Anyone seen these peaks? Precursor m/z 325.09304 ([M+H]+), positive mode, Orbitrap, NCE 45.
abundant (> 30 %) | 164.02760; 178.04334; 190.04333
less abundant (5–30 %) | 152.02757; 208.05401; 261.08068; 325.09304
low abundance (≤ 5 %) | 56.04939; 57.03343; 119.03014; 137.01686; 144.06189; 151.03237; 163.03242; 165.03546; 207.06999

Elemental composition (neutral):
C14H14F2N4OS
SMILES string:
O=C(NC1CN(c2ncnc3ccsc23)C1)C1CC(F)(F)C1
